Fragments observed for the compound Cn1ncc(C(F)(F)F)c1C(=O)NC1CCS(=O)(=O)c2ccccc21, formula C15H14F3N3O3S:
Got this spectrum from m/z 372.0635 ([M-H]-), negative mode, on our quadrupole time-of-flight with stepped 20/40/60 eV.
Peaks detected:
{82.0101(0.03) / 102.0163(0.45) / 106.9994(0.03) / 122.0224(1.00) / 141.0018(0.41) C6H5O2S- / 149.0335(0.51) C5H4F3N2- / 158.0615(0.05) C10H8NO- / 222.0232(0.91) C10H8NO3S- / 372.0633(0.70) C15H13F3N3O3S-}
Collision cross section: 175.1
